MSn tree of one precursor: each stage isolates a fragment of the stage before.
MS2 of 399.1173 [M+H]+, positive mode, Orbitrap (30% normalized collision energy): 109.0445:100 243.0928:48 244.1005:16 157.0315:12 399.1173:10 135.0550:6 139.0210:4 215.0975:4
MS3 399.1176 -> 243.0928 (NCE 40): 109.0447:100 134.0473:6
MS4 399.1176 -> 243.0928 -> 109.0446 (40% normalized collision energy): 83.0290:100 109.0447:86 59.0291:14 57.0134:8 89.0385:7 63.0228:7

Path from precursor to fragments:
C21H20FN2O3S+ -(C7H8O2S)-> C14H12FN2O+ -(C7H6N2O)-> C7H6F+
formula: C21H19FN2O3S
name: N'-{4-[(2-fluorobenzyl)oxy]benzylidene}-4-methylbenzenesulfonohydrazide
smiles: Cc1ccc(S(=O)(=O)NN=Cc2ccc(OCc3ccccc3F)cc2)cc1
